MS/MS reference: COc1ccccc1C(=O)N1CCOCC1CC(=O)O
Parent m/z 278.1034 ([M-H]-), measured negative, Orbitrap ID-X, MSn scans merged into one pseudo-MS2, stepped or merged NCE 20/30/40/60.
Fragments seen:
57.034, 999
151.039, 31
162.056, 22
234.113, 395
278.103, 383
